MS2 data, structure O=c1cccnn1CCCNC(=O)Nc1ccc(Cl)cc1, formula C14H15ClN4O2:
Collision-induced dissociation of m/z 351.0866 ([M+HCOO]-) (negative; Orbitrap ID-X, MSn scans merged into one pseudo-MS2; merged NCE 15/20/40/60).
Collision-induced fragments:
{41.998, 0.03} CNO-,{44.998, 0.21},{95.025, 0.14} C4H3N2O-,{126.012, 1.00} C6H5ClN-,
{178.062, 0.02} C8H8N3O2-,{305.081, 0.35} C14H14ClN4O2-
